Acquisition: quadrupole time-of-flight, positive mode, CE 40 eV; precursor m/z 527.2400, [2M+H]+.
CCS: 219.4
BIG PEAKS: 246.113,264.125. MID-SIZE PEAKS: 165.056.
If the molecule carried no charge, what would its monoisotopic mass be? 263.1158
Which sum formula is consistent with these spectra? C14H17NO4
Assigned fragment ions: 264.125 C14H18NO4+; 246.113 C14H16NO3+; 165.056 C9H9O3+
Structure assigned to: 2-methoxy-4-{[(2-methylcyclopropyl)formamido]methyl}benzoic acid
Propose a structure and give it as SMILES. O=C(NCc1ccc(C(=O)O)c(OC)c1)C1CC1C
